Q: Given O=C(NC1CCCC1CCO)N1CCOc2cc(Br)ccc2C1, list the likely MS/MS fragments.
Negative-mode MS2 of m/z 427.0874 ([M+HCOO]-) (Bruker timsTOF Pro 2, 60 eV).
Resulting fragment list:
78.918 (100, Br-), 183.952 (6, C7H5BrO-), 225.988 (12, C9H9BrNO-), 226.986 (2)
CCS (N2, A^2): 191.2
